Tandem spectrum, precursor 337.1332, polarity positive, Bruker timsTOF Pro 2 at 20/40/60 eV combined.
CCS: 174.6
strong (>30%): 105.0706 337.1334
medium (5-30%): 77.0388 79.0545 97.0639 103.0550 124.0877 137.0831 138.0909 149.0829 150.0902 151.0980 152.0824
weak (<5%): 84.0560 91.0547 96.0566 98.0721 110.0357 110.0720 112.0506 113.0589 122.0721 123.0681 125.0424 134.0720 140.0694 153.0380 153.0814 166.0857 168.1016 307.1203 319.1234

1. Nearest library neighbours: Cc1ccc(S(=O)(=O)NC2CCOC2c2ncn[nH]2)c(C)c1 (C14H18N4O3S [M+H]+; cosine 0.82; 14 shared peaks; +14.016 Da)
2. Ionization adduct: [M+H]+
3. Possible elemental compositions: C15H20N4O3S (+0.9 ppm), C11H24F3N2O2PS (+3.3 ppm), C11H20N4O8 (-6.5 ppm); 64 CHNOPSFCl formulas within 10 ppm
4. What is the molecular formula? C15H20N4O3S
5. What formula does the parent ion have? C15H21N4O3S+
6. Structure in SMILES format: Cc1ccc(C)c(S(=O)(=O)NC2CCOC2c2nc(C)n[nH]2)c1
7. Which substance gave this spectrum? 2,5-dimethyl-N-[(2R,3S)-2-(3-methyl-1H-1,2,4-triazol-5-yl)oxolan-3-yl]benzene-1-sulfonamide
